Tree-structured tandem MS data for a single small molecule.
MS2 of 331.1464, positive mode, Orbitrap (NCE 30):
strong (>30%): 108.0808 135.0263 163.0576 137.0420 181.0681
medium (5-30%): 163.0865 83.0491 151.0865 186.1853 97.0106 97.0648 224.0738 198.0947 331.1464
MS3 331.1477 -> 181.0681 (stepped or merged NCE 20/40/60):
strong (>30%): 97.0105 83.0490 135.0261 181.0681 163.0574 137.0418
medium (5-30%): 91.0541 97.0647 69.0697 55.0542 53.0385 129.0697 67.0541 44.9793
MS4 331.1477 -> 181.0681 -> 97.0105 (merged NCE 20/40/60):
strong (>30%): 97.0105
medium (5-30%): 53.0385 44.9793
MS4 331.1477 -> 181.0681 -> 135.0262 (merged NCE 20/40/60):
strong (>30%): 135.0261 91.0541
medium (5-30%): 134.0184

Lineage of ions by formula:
C18H23N2O2S+ -(C8H10N2O)-> C10H13OS+ -(C5H8O)-> C5H5S+
C18H23N2O2S+ -(C8H10N2O)-> C10H13OS+ -(C2H6O)-> C8H7S+
1. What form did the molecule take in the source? [M+H]+
2. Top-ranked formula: C18H22N2O2S
3. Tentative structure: C1COCCC1(CNC(=O)Nc1ccccc1C)c1cccs1
